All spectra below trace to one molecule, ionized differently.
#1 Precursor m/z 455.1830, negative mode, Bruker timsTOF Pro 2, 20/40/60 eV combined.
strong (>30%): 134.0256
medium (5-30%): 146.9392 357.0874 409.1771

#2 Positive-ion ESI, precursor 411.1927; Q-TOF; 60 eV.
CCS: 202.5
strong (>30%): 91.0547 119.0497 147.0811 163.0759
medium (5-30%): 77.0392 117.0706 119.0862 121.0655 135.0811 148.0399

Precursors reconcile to 410.1848 from 455.1830 as [M+HCOO]-, 410.1854 from 411.1927 as [M+H]+.
- Give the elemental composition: C23H26N2O5
- Determine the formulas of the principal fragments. from the [M+HCOO]- precursor, 409.1771 C23H25N2O5-, 134.0256 C7H4NO2-
- Resolved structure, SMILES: CCOc1cc2c(cc1CNC(=O)CCCn1c(=O)oc3ccccc31)OC(C)C2
